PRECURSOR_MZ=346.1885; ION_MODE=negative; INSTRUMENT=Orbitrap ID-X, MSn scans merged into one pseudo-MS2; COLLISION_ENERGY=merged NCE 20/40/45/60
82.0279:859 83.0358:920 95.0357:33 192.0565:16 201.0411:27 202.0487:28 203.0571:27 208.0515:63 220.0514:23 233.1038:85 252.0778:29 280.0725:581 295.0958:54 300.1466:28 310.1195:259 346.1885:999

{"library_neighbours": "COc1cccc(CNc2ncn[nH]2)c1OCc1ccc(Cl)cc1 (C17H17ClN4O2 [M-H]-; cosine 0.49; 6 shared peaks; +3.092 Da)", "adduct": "[M-H]-", "candidate_formulas": "C17H25N5O3 (+0.1 ppm), C9H27ClFN9O2 (-0.7 ppm), C15H27F2N5S (+0.7 ppm), C14H29ClF3N3O (+1.9 ppm), C14H26FN5O4 (-3.2 ppm); 13 CHNOPSFCl formulas within 5 ppm", "formula": "C17H25N5O3", "smiles": "CCOc1cc(CNc2ncn[nH]2)ccc1OCC(=O)NC(C)(C)C"}
